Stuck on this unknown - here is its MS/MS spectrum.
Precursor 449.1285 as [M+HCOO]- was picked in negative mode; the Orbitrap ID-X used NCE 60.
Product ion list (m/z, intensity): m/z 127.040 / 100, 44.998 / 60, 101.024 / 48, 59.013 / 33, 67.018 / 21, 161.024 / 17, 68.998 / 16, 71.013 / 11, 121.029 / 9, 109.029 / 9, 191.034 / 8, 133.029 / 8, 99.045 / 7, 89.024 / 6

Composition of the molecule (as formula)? C17H24O11. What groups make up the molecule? ester; alcohol; methoxy; glycoside. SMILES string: COC(=O)C1=COC(OC2OC(CO)C(O)C(O)C2O)C2C1C=CC2(O)CO. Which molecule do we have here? Gardenoside. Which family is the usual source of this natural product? Rubiaceae.
